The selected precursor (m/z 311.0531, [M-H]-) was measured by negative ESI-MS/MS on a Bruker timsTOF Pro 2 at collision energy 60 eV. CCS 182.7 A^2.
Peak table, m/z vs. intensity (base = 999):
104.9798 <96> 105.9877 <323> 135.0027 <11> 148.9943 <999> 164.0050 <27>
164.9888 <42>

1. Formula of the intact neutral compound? C13H16N2O3S2
2. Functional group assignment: sulfonamide; benzene ring; thiazole
3. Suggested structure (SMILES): CCC1(CNS(=O)(=O)c2ccc3[nH]c(=O)sc3c2)CC1
